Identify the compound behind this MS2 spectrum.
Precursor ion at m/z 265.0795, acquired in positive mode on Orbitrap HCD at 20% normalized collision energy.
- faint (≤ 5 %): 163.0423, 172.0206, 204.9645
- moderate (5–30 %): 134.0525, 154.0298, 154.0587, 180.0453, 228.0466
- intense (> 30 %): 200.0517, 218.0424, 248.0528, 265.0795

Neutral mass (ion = [M+H]+): 265.0795 - 1.0073 = 264.0722 Da.
At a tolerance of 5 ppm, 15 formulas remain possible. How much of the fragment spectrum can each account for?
C10H11F3N2O3 +0.2 ppm, 92%
C8H8N8O3 +1.1 ppm, 40%
C6H10F2N8S +1.9 ppm, 30%
C13H10F2N2O2 +4.5 ppm, 55%
Fragment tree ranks C10H11F3N2O3 first (+0.2 ppm, RDBE 5).
Fragment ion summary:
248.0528 C10H9F3NO3+, loss of ammonia (H3N)
228.0466 C10H8F2NO3+, loss of FH4N
218.0424 C9H7F3NO2+, loss of CH5NO
200.0517 C9H8F2NO2+, loss of CH4FNO
154.0298 C7H5FNO2+, loss of C3H7F2NO
Which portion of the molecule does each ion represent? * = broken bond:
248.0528 *C(C)(c1cc([N+](=O)[O-])ccc1F)C(F)(F)CO
218.0424 *C(F)(F)C(*)(C)c1cc([N+](=O)[O-])ccc1F
Confirmed: CC(N)(c1cc([N+](=O)[O-])ccc1F)C(F)(F)CO (C10H11F3N2O3).
